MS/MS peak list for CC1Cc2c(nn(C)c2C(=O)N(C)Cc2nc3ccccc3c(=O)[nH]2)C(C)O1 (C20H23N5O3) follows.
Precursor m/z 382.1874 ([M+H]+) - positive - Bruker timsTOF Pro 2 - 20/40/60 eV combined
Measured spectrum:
106.0654 (12), 147.0922 (22), 149.0716 (100), 175.0874 (39), 190.0983 (34), 193.0979 (39), 364.1771 (51), 382.1872 (29)
